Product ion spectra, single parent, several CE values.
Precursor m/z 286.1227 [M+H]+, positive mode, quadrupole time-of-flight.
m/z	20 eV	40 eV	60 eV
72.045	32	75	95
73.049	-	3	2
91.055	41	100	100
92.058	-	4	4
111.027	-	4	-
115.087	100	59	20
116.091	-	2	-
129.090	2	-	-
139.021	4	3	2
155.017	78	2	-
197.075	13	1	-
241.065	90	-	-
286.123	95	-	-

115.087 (C5H11N2O+) rules the low-energy spectrum, and 91.055 (C7H7+) rules the high-energy one.
Question: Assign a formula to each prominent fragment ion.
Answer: 241.065 C10H13N2O3S+; 197.075 C9H13N2OS+; 155.017 C7H7O2S+; 115.087 C5H11N2O+; 91.055 C7H7+; 72.045 C3H6NO+
Question: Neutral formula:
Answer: C12H19N3O3S
Question: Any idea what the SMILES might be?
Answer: Cc1ccccc1S(=O)(=O)NCCNC(=O)N(C)C
